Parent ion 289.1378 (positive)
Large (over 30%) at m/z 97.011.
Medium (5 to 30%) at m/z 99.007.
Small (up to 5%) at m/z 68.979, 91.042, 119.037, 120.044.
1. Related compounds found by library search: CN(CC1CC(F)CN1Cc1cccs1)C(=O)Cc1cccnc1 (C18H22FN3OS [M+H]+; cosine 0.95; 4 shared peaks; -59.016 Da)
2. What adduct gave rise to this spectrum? [M+H]+
3. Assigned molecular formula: C16H20N2OS
4. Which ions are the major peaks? 97.011 C5H5S+
5. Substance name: N,N-diethyl-4-{[(thiophen-2-yl)methyl]amino}benzamide
6. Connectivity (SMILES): CCN(CC)C(=O)c1ccc(NCc2cccs2)cc1
7. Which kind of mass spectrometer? Bruker timsTOF Pro 2
8. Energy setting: 60 eV
9. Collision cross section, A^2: 172.8
